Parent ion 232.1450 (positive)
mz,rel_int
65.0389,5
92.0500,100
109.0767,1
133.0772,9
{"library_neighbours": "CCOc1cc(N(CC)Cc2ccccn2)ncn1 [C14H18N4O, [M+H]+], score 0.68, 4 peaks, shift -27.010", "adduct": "[M+H-H2O]+", "candidate_formulas": "C13H19N3O2 (+2.3 ppm), C10H20FN3O3 (-2.3 ppm), C11H24NO3P (-4.4 ppm), C12H24ClNO2 (-5.1 ppm); 5 CHNOPSFCl formulas within 10 ppm", "formula": "C13H19N3O2", "precursor_ion": "C13H18N3O+", "fragments": "133.0772 C8H9N2+, 92.0500 C6H6N+, 65.0389 C5H5+", "groups": "amide; pyridine", "smiles": "C(=O)(Nc1cccc(C)n1)C(NC(C)=O)C(C)C", "instrument": "Bruker timsTOF Pro 2", "collision_energy": "40 eV", "ccs": "151.9"}
